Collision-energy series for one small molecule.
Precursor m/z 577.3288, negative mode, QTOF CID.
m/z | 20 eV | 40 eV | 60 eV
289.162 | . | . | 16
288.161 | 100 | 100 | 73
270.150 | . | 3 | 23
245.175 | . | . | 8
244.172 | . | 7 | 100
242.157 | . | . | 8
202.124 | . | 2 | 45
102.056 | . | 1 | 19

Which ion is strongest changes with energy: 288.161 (C17H22NO3-) at the low end, 244.172 (C16H22NO-) at the high end.
Q: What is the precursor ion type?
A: [2M-H]-
Q: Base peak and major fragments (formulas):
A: 288.161 C17H22NO3-, 270.150 C17H20NO2-, 244.172 C16H22NO-, 202.124 C13H16NO-, 102.056 C4H8NO2-
Q: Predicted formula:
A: C17H23NO3
Q: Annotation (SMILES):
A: O=C(O)CCCNC(=O)C1CCC(c2ccccc2)CC1
